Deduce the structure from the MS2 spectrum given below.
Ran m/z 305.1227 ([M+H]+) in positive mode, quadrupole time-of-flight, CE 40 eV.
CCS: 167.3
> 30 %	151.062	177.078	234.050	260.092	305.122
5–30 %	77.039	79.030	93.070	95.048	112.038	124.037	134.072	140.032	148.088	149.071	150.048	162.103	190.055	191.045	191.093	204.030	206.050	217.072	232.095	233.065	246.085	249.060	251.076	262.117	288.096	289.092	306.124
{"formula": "C12H15F3N4O2", "name": "6-[2,2-dimethyl-6-(trifluoromethyl)morpholin-4-yl]pyridazine-3-carboxamide", "smiles": "CC1(C)CN(c2ccc(C(N)=O)nn2)CC(C(F)(F)F)O1"}
